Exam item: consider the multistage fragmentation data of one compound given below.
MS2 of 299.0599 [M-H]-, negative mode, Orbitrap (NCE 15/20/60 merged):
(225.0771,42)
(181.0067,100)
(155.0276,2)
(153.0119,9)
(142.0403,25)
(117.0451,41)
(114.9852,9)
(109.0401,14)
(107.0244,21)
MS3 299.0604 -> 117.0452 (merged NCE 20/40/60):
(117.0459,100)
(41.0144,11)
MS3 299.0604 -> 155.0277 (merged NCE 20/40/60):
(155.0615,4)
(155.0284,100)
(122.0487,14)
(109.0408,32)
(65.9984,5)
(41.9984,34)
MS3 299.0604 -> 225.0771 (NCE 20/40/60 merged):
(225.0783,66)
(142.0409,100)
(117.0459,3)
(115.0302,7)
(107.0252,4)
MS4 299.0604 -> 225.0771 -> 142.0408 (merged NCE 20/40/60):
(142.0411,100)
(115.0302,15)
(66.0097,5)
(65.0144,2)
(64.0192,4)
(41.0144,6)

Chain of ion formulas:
C14H11N4O2S- -(C7H6N2O2S)-> C7H5N2-
C14H11N4O2S- -(C8H4N2O)-> C6H7N2OS-
{"formula": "C14H12N4O2S", "smiles": "Cc1cc(=O)nc(SCC(=O)Nc2ccccc2C#N)[nH]1"}
